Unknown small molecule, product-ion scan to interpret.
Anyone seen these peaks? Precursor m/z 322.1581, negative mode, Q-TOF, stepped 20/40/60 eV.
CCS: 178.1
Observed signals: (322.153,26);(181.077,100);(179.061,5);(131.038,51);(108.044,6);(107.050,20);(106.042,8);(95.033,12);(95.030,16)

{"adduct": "[M-H]-", "neutral_mass": "323.1645", "precursor_ion": "C16H21FN3O3-", "fragments": "131.038 C8H5NO-, 108.044 C6H6NO-, 107.050 C7H7O-, 95.030 C6H4F-", "formula": "C16H22FN3O3", "rdbe": "7", "groups": "amide, methoxy, tertiary amine, benzene ring, pyrrolidine, aryl fluoride", "smiles": "c1(CNC(=O)CN2CCCC2(COC)C(N)=O)ccccc1F"}
